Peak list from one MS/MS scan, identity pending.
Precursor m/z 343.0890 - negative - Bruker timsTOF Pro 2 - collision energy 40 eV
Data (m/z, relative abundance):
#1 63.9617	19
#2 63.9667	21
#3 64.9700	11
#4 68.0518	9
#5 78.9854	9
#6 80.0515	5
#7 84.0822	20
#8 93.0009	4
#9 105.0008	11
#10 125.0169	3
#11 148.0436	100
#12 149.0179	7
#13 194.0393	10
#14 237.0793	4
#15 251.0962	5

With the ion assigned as [M-H]-, the free molecule has mass 343.0890 + 1.0073 = 344.0963.
10 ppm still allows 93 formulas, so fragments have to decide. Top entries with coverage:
C15H21ClN2O3S +0.4 ppm, 91%
C14H21N2O4PS +0.9 ppm, 91%
C13H17FN4O4S +2.4 ppm, 91%
C11H22FN2O5PS -2.4 ppm, 86%
C13H20N4O3S2 -4.1 ppm, 89%
Same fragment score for C15H21ClN2O3S and C14H21N2O4PS; reported formula C15H21ClN2O3S (error +0.4 ppm, RDBE 6).
Diagnostic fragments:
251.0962 C13H16ClN2O-, loss of C2H4O2S
194.0393 C10H9ClNO-, loss of C5H11NO2S
148.0436 C5H10NO2S-, loss of C10H10ClNO
105.0008 C3H5O2S-, loss of C12H15ClN2O
84.0822 C5H10N-, loss of C10H10ClNO3S
78.9854 CH3O2S-, loss of C14H17ClN2O
68.0518 C4H6N-, loss of C11H14ClNO3S
64.9700 HO2S-, loss of C15H19ClN2O
63.9617 O2S-, loss of C15H20ClN2O
Fragments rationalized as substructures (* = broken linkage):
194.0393 *C(=O)NCCCc1cccc(Cl)c1
148.0436 *N1CCS(=O)(=O)CC1C
Solution: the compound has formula C15H21ClN2O3S and SMILES CC1CS(=O)(=O)CCN1C(=O)NCCCc1cccc(Cl)c1.
Note: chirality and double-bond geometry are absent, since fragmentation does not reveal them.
